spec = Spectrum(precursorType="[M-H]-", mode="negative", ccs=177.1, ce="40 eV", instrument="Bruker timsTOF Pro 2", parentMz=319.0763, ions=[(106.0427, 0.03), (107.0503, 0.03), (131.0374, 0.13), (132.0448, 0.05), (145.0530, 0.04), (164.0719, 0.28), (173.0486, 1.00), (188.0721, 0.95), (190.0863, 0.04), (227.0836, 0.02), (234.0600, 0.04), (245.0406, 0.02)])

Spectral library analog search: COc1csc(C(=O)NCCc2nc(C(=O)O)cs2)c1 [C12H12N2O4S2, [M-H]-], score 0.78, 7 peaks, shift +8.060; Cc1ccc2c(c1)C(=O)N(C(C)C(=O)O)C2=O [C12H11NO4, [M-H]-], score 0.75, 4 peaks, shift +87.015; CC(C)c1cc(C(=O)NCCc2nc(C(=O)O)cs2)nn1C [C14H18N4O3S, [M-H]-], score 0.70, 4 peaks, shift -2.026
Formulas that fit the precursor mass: C15H16N2O4S (+1.6 ppm), C13H18FO6P (+3.4 ppm), C13H13FN6OS (-6.2 ppm), C19H8N6 (+7.9 ppm), C15H13FN2O5 (+8.5 ppm); 78 CHNOPSFCl formulas within 10 ppm
Elemental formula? C15H16N2O4S
Best-matching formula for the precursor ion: C15H15N2O4S-
Any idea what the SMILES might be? COc1cc(C(=O)NCCc2nc(C(=O)O)cs2)ccc1C
Identify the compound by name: 2-{2-[(3-methoxy-4-methylphenyl)formamido]ethyl}-1,3-thiazole-4-carboxylic acid
